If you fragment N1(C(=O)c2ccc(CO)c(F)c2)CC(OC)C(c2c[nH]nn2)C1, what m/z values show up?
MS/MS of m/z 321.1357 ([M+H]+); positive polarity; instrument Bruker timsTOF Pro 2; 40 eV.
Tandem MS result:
large, > 30 %: 107.029 153.035
medium, 5–30 %: 97.045 125.040
small, ≤ 5 %: 80.049 105.033
